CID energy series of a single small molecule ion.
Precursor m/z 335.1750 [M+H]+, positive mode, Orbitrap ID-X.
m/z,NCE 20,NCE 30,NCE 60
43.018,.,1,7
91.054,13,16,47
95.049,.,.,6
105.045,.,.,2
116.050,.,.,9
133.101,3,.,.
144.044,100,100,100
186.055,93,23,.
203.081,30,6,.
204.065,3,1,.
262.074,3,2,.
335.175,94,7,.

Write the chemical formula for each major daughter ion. 203.081 C11H11N2O2+; 186.055 C11H8NO2+; 144.044 C9H6NO+; 91.054 C7H7+. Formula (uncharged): C21H22N2O2. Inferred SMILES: Cc1onc(-c2ccccc2)c1C(=O)NC(C)CCc1ccccc1.
